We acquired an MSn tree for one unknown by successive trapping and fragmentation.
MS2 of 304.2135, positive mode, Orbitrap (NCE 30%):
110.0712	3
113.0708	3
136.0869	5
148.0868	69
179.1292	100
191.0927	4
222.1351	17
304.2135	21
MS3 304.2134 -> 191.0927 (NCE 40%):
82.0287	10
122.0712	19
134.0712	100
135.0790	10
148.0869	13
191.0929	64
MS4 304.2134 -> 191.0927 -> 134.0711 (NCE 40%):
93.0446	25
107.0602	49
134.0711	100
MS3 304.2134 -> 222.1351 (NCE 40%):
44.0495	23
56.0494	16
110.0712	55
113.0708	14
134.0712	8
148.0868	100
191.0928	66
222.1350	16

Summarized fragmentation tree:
C16H26N5O+ -(C7H15N)-> C9H11N4O+ -(C2H3NO)-> C7H8N3+
C16H26N5O+ -(C6H10)-> C10H16N5O+
{"adduct": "[M+H]+", "formula": "C16H25N5O", "smiles": "C1C(N(C)C(=O)NC2CCCCC2)CN1c1ccc(C)nn1"}
